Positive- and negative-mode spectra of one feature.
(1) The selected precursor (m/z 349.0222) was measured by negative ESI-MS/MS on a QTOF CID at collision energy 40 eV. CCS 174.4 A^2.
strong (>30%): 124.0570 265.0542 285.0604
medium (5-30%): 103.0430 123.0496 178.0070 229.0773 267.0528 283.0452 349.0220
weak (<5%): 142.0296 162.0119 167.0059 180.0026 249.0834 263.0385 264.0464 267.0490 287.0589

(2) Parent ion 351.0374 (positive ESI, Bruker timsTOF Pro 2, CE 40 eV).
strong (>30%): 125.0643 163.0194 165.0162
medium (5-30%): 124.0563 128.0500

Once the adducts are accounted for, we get 350.0295 from 349.0222 as [M-H]-; 350.0301 from 351.0374 as [M+H]+.
- Elemental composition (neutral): C16H12ClFN2O2S
- Major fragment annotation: from the [M+H]+ precursor, 128.0500 C9H6N+; 124.0563 C7H7FN+
- Report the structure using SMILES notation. c1(F)cc(C)ccc1NS(=O)(=O)c1ccc(Cl)c2ncccc12
- What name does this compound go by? 8-chloro-N-(2-fluoro-4-methylphenyl)quinoline-5-sulfonamide
